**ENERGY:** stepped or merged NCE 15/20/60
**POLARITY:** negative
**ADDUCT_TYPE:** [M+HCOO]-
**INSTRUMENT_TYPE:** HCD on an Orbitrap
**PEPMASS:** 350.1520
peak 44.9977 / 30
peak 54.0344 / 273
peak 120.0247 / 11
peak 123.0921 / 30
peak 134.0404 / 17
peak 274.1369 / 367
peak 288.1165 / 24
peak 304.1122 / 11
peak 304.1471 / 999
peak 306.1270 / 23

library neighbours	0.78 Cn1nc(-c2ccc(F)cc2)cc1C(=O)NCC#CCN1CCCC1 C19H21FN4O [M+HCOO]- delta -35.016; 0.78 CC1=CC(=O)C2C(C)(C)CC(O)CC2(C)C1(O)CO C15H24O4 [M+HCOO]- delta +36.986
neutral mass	305.1540
formula	C16H20FN3O2
precursor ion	C17H21FN3O4-
neutral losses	CH2O2 (formic acid from the adduct) to 304.1471
smiles	CC(C)c1cc(C(=O)NC(CO)c2ccc(F)cc2)n(C)n1
